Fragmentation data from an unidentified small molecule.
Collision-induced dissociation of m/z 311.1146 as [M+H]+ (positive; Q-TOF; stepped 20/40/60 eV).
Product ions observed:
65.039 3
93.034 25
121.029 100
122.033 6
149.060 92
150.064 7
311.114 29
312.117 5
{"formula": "C16H14N4O3", "smiles": "CCOc1ccc(C(=O)Oc2ccc(-n3cnnn3)cc2)cc1"}
